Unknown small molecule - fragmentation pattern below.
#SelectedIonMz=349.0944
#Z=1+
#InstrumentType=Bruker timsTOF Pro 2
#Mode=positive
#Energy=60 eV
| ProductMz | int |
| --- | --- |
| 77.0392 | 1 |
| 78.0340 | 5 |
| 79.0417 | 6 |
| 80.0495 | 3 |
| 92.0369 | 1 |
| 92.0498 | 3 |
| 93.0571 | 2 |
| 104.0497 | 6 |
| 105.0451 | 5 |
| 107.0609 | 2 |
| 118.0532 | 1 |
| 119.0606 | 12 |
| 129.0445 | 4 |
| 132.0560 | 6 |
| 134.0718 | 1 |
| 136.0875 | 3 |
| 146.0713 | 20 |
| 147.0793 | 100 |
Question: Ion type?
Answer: [M+H]+
Question: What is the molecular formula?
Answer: C13H15F3N4O2S
Question: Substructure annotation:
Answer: sulfonamide; pyridine; pyrazole; trifluoromethyl
Question: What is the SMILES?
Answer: C=CCN(CC(F)(F)F)S(=O)(=O)c1cnc2c(c1)c(C)nn2C
